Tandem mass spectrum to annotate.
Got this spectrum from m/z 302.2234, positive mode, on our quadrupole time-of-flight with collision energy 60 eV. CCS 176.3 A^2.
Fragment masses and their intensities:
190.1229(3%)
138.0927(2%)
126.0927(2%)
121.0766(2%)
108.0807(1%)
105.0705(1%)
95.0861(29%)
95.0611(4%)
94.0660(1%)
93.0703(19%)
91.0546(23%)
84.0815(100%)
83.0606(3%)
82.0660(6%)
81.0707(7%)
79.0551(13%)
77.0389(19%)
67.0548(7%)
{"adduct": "[M+H]+", "neutral_mass": "301.2154", "precursor_ion": "C18H28N3O+", "fragments": "95.0861 C7H11+, 93.0703 C7H9+, 91.0546 C7H7+, 84.0815 C5H10N+, 81.0707 C6H9+, 79.0551 C6H7+, 77.0389 C6H5+, 67.0548 C5H7+", "formula": "C18H27N3O", "rdbe": "7", "groups": "amide; pyrrolidine; pyrazole", "smiles": "Cc1cnn(CC2CCCN2C(=O)CC(C2CC2)C2CC2)c1"}
